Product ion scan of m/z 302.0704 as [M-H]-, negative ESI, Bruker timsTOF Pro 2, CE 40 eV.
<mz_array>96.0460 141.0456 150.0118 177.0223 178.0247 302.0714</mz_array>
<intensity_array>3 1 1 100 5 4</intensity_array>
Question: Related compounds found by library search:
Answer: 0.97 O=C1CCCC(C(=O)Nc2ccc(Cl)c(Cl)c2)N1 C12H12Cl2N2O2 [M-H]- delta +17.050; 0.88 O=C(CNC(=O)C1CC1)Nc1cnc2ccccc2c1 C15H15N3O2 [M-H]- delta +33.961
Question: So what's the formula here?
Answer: C15H14ClN3O2
Question: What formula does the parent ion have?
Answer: C15H13ClN3O2-
Question: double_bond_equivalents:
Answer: 10
Question: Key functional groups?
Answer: amide; lactam; benzene ring; pyridine; aryl chloride
Question: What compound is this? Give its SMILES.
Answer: O=C1CCCC(C(=O)Nc2ccc3ccc(Cl)cc3n2)N1
Question: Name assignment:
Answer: (2R)-N-(7-chloroquinolin-2-yl)-6-oxopiperidine-2-carboxamide
